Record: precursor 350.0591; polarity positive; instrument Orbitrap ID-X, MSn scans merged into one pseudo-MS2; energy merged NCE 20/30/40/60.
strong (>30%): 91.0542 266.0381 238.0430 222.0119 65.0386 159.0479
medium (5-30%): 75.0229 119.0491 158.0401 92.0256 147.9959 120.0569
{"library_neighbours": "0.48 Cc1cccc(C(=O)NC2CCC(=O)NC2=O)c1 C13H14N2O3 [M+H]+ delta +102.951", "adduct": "[M+H]+", "candidate_formulas": "C17H13ClFNO4 (+0.3 ppm), C18H11N3O3S (-0.8 ppm), C13H6F3N7O2 (-4.8 ppm); 52 CHNOPSFCl formulas within 5 ppm", "formula": "C17H13ClFNO4", "class": "Benzene and substituted derivatives / 2-phenoxypropionic acid esters", "smiles": "C#CCOC(=O)C(C)Oc1ccc(Oc2ncc(Cl)cc2F)cc1", "name": "Clodinafop-Propargyl"}
